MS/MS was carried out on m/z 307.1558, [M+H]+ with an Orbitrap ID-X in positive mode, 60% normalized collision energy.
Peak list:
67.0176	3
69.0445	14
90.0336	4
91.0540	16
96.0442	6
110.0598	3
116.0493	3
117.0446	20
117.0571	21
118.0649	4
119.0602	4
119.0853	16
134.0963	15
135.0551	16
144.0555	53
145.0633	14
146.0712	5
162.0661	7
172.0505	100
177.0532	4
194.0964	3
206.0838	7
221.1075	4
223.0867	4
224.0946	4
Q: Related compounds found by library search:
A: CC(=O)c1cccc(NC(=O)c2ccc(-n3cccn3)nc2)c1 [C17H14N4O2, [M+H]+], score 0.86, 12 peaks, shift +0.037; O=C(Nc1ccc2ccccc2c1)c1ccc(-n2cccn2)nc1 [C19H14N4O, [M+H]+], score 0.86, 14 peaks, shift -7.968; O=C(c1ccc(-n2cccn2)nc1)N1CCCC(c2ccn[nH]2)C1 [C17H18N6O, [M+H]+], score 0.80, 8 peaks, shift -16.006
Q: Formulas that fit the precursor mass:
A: C12H23ClF4N2 (-0.2 ppm), C18H18N4O (+1.5 ppm), C15H19FN4O2 (-2.2 ppm), C16H23N2O2P (-3.9 ppm), C17H23ClN2O (-4.5 ppm); 14 CHNOPSFCl formulas within 5 ppm
Q: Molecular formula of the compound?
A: C18H18N4O
Q: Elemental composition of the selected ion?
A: C18H19N4O+
Q: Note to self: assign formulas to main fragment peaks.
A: 206.0838 C14H10N2+, 172.0505 C9H6N3O+, 145.0633 C8H7N3+, 144.0555 C8H6N3+, 134.0963 C9H12N+, 119.0853 C9H11+, 117.0571 C8H7N+, 69.0445 C3H5N2+
Q: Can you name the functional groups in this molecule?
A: amide, benzene ring, pyridine, pyrazole
Q: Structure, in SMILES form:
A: c1cc(C(=O)Nc2c(C)cc(C)cc2C)cnc1-n1cccn1
